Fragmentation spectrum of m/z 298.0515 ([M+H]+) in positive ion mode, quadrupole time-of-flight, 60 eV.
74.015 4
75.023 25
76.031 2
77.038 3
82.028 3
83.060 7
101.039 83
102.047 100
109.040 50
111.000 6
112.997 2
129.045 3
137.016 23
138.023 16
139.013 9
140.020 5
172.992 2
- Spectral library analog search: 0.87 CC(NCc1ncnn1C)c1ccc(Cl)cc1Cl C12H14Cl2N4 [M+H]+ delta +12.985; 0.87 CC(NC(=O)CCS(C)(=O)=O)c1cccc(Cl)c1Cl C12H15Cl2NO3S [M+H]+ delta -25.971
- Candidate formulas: C13H13Cl2N3O (+2.2 ppm), C7H15Cl2F2N3O3 (-5.5 ppm), C10H10F3NO6 (-6.1 ppm), C13H12FNO4S (-9.7 ppm); 58 CHNOPSFCl formulas within 10 ppm
- Write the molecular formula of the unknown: C13H13Cl2N3O
- Fragment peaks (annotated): 138.023 C8H7Cl+; 137.016 C8H6Cl+; 111.000 C6H4Cl+; 109.040 C5H5N2O+; 102.047 C8H6+; 101.039 C8H5+; 83.060 C4H7N2+; 75.023 C6H3+
- Any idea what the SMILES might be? CC(NC(=O)c1cnn(C)c1)c1ccc(Cl)c(Cl)c1
